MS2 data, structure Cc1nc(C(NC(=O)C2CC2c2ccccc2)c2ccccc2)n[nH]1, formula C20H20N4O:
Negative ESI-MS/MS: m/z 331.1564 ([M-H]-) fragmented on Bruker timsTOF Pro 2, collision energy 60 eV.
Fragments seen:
Low: 107.036 [C4H3N4-]	118.065 [C8H8N-]	160.076 [C10H10NO-]
Mid: 101.041	115.054 [C9H7-]	117.070 [C9H9-]	142.066 [C10H8N-]	171.078
High: 82.042 [C3H4N3-]	116.051 [C8H6N-]
Collision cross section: 192.9
